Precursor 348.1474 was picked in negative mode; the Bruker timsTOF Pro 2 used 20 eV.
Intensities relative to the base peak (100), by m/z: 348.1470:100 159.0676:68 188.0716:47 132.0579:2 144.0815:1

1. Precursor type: [M-H]-
2. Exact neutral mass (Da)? 349.1539
3. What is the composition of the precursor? C19H18N5O2-
4. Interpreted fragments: 188.0716 C11H10NO2-; 159.0676 C8H7N4-
5. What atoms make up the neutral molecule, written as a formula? C19H19N5O2
6. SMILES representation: Cc1cc(C)cc(C(=O)NCC(=O)Nc2cccc(-n3cnnc3)c2)c1
7. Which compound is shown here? 2-[(3,5-dimethylphenyl)formamido]-N-[3-(4H-1,2,4-triazol-4-yl)phenyl]acetamide
